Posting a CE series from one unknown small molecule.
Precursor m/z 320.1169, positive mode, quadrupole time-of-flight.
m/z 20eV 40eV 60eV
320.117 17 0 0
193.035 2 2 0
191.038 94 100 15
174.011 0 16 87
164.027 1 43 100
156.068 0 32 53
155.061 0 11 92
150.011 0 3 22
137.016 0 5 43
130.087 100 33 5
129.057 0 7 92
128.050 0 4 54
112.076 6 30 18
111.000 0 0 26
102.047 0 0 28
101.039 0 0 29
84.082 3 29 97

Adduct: [M+H]+
Formula: C16H18ClN3O2
Smiles: CC1(C(=O)O)CCN(Cc2c[nH]nc2-c2cccc(Cl)c2)C1
